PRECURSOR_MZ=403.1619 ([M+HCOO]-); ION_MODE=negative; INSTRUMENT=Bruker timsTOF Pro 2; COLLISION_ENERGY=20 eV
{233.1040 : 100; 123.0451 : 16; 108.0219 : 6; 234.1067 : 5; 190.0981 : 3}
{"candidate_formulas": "C16H30ClF2O2P (-0.8 ppm), C18H22N4O4 (-1.1 ppm), C11H28ClN6O3P (-3.4 ppm); 67 CHNOPSFCl formulas within 10 ppm", "formula": "C18H22N4O4", "fragments": "233.1040 C11H13N4O2-; 123.0451 C7H7O2-", "smiles": "COc1ccc(OCCC(=O)N2CCc3c(cnn3C)C2C(N)=O)cc1"}
